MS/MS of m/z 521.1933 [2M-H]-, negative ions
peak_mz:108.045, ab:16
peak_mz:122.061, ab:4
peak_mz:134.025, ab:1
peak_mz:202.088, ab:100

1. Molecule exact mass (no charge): 261.1001
2. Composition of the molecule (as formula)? C14H15NO4
3. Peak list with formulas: 202.088 C12H12NO2-, 122.061 C7H8NO-, 108.045 C6H6NO-
4. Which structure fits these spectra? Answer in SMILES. O=C(O)COc1cccc(NC(=O)C2CC=CC2)c1
5. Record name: 2-[3-(cyclopent-3-ene-1-amido)phenoxy]acetic acid
6. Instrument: Bruker timsTOF Pro 2
7. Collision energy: 60 eV
8. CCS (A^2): 211.9
